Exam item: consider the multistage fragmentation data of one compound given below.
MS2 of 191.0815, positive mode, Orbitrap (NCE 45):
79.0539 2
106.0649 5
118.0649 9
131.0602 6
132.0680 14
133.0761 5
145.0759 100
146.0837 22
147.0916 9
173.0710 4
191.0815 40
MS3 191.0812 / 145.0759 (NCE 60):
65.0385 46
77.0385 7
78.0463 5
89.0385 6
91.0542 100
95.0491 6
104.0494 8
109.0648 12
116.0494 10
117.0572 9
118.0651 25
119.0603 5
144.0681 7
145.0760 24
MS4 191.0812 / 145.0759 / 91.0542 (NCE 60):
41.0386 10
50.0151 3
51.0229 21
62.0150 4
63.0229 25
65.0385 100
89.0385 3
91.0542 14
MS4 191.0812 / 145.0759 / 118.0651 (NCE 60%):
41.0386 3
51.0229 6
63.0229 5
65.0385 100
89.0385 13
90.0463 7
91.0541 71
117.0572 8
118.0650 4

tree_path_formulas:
C10H11N2O2+, minus CH2O2 gives C9H9N2+, minus C2H2N2 gives C7H7+
C10H11N2O2+, minus CH2O2 gives C9H9N2+, minus CHN gives C8H8N+
adduct: [M+H]+
formula: C10H10N2O2
smiles: Cc1ccc2ncn(CC(=O)O)c2c1
